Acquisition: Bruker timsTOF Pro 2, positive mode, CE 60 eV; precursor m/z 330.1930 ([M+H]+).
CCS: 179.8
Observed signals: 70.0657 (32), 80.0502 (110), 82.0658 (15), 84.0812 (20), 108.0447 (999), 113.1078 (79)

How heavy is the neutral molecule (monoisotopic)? 329.1852. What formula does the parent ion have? C17H24N5O2+. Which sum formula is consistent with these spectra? C17H23N5O2. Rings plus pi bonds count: 9. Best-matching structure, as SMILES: Cc1[nH]ccc1C(=O)N1CCCN(Cc2noc(C3CC3)n2)CC1.
